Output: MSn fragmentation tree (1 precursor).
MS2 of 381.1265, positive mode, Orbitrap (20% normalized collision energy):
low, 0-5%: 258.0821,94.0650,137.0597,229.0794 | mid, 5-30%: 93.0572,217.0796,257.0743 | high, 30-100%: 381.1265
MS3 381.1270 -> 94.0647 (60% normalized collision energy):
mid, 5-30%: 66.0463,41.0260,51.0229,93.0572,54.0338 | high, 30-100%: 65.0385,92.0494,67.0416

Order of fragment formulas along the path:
C21H21N2O3S+ -(C15H13NO3S)-> C6H8N+
- Precursor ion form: [M+H]+
- Molecular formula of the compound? C21H20N2O3S
- Write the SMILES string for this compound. COc1ccc(OCC(=O)Nc2ccc(SCc3cccnc3)cc2)cc1
